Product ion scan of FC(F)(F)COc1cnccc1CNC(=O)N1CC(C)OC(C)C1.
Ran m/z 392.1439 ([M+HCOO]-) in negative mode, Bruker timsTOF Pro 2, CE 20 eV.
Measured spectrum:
{"data": {"112.076": [0.02, "C6H10NO-"], "145.040": [0.05, "C8H5N2O-"], "147.036": 0.71, "163.031": [0.15, "C8H4FN2O-"], "165.046": 0.09, "181.098": 0.15, "191.027": 0.03, "286.119": [1.00, "C15H16N3O3-"], "288.114": [0.32, "C15H15FN3O2-"], "304.111": 0.08, "306.125": [0.78, "C15H17FN3O3-"], "326.131": [0.76, "C15H18F2N3O3-"], "346.138": [0.55, "C15H19F3N3O3-"], "348.114": 0.14}}
